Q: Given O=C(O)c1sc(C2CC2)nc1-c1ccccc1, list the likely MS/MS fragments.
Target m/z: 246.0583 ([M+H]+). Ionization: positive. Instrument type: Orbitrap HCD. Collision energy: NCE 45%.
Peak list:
mz;INTENSITY;assignment
89.0382;0.05;
91.0538;0.08;
97.0103;0.03;
104.0491;0.02;
123.0259;0.03;
125.0051;0.02;
129.0331;0.06;
133.0103;1.00;
134.0181;0.03;
135.0259;0.02;
200.0524;0.10;C12H10NS+
228.0474;0.10;C13H10NOS+
